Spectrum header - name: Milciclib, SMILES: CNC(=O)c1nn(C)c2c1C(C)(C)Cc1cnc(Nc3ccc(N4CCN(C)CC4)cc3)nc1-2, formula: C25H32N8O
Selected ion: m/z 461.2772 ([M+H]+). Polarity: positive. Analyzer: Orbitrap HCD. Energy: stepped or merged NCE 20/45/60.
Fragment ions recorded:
- 58.0650 45.7 [C3H8N+]
- 70.0649 61.2 [C4H8N+]
- 72.0806 12.9 [C4H10N+]
- 176.1312 23.2 [C11H16N2+]
- 376.1906 12.3
- 387.2190 35.6
- 402.2430 53.2
- 461.2774 100.0 [C25H33N8O+]
